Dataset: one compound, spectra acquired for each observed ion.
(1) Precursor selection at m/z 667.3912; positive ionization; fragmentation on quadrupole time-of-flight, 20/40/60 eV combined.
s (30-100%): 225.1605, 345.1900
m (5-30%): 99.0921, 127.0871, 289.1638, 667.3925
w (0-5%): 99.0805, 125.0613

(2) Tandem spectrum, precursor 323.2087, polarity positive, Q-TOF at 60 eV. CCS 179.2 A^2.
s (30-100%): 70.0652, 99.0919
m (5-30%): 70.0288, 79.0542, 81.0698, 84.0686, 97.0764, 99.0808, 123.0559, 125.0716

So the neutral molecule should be 322.2010 from 667.3912 as [2M+Na]+; 322.2014 from 323.2087 as [M+H]+.
{"formula": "C16H26N4O3", "fragments": "from the [2M+Na]+ precursor, 345.1900 C16H26N4NaO3+, 289.1638 C13H22N4NaO2+, 225.1605 C12H21N2O2+, 127.0871 C6H11N2O+, 99.0921 C5H11N2+", "smiles": "C1CN(C(=O)C2CCCOC2C)CCN1Cc1noc(CC)n1", "name": "1-[(5-ethyl-1,2,4-oxadiazol-3-yl)methyl]-4-(2-methyloxane-3-carbonyl)piperazine"}
